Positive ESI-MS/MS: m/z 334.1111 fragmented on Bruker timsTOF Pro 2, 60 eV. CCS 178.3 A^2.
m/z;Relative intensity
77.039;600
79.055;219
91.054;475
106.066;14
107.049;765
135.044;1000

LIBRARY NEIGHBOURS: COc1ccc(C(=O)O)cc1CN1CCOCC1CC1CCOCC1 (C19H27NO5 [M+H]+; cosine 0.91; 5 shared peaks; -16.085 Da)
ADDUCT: [M+H]+
FORMULA: C17H19NO4S
SMILES: Cc1ccc(O)c(C(=O)NCCS(=O)(=O)Cc2ccccc2)c1
